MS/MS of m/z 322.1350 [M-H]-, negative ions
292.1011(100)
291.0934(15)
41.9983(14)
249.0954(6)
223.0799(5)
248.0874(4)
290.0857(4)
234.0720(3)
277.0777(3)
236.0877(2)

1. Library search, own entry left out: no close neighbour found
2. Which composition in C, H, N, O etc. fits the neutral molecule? C19H18FN3O
3. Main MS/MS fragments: 292.1011 C18H13FN2O-, 291.0934 C18H12FN2O-, 249.0954 C17H12FN-, 223.0799 C15H10FN-, 41.9983 CNO-
4. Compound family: Indoles
5. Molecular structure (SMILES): CNCc1ccc(-c2[nH]c3cc(F)cc4c3c2CCNC4=O)cc1
6. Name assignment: Rucaparib
7. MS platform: Orbitrap ID-X
8. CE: 60% (normalized)
